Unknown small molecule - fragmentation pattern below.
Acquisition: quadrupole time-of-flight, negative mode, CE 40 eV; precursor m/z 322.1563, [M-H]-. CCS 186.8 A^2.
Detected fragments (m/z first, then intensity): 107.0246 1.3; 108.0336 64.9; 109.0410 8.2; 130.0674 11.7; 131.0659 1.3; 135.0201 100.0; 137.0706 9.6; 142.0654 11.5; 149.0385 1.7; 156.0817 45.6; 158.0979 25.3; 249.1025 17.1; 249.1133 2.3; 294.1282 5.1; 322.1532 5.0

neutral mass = 323.1634
precursor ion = C19H20N3O2-
fragments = 158.0979 C11H12N-; 156.0817 C11H10N-; 142.0654 C10H8N-; 137.0706 C7H9N2O-; 135.0201 C6H3N2O2-; 130.0674 C9H8N-; 109.0410 C5H5N2O-; 108.0336 C5H4N2O-
formula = C19H21N3O2
rdbe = 11
groups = amide, benzene ring, pyridine, indole
smiles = CCn1cc(NC(=O)CCc2cn(C)c3ccccc23)ccc1=O
